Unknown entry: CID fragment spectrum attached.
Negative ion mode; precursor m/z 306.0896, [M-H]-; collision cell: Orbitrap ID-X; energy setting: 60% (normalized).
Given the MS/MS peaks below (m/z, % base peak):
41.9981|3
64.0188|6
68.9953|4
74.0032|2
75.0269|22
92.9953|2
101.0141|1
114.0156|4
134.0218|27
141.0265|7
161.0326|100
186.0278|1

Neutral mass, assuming [M-H]-: 306.0896 + 1.0073 = 307.0969 Da.
Exam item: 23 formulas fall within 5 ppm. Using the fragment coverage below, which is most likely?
C12H16F3N3OS +0.8 ppm, 100%
C10H13N9OS +1.6 ppm, 91%
C10H21F3NO2PS -4.5 ppm, 95%
Result: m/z 101.0141 explained (C6HN2-, C12H16F3N3OS); not explained (C10H21F3NO2PS).
With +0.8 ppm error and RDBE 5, C12H16F3N3OS fits the fragments better than the alternatives.
Reading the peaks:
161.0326 C6H4F3N2-, loss of C6H11NOS
141.0265 C6H3F2N2-, loss of C6H12FNOS
75.0269 C3H7S-, loss of C9H8F3N3O
68.9953 CF3-, loss of C11H15N3OS
Identified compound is 3-[2-(propan-2-ylsulfanyl)ethyl]-1-[4-(trifluoromethyl)pyridin-2-yl]urea; C12H16F3N3OS; CC(C)SCCNC(=O)Nc1cc(C(F)(F)F)ccn1
